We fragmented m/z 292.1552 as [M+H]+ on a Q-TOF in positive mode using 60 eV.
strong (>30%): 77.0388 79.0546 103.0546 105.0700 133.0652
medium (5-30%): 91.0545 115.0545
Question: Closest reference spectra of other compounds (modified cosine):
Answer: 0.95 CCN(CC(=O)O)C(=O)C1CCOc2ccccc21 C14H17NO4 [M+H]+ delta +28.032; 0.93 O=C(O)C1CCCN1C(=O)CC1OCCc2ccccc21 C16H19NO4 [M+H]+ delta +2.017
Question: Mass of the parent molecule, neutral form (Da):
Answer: 291.1471
Question: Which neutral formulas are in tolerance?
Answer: C13H22FNO5 (-1.0 ppm), C17H17N5 (-1.6 ppm), C16H21NO4 (+3.0 ppm), C7H20F3N7S (+9.0 ppm); 18 CHNOPSFCl formulas within 10 ppm
Question: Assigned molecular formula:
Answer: C16H21NO4
Question: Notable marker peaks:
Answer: 91.0545 = benzyl/tropylium; 77.0388 = phenyl
Question: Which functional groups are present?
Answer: carboxylic acid, amide, benzene ring
Question: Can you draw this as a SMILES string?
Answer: C1CC(CNC(=O)c2ccccc2CC)(C(=O)O)CCO1
